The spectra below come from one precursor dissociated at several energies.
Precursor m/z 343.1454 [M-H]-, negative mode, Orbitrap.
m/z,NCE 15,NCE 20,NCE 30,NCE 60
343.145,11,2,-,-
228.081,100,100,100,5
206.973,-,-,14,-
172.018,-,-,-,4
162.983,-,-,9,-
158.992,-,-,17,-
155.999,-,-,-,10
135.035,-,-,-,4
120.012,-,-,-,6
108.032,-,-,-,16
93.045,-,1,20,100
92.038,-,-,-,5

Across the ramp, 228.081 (C9H14N3O2S-) is the base peak at the low end and 93.045 (C5H5N2-) at the high end.
1. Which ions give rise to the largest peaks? 228.081 C9H14N3O2S-; 155.999 C5H4N2O2S-; 93.045 C5H5N2-
2. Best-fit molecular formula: C14H24N4O4S
3. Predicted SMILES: CCC(CO)NC(=O)Nc1ccc(S(=O)(=O)NC(C)(C)C)cn1
